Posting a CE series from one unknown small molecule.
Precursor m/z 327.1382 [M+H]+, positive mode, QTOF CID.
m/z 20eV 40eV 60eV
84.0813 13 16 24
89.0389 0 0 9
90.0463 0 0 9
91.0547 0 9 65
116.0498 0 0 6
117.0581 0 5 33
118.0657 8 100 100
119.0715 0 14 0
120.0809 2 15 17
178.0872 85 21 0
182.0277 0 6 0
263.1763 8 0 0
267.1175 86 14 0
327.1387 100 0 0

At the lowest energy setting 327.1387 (C15H23N2O4S+) is the base peak; at the highest, 118.0657 (C8H8N+) is.
1. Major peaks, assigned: 267.1175 C13H19N2O2S+; 178.0872 C10H12NO2+; 120.0809 C8H10N+; 118.0657 C8H8N+; 117.0581 C8H7N+; 91.0547 C7H7+; 84.0813 C5H10N+
2. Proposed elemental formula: C15H22N2O4S
3. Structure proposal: COC(=O)CNc1ccc(C)c(S(=O)(=O)N2CCCCC2)c1
4. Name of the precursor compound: methyl 2-{[4-methyl-3-(piperidine-1-sulfonyl)phenyl]amino}acetate
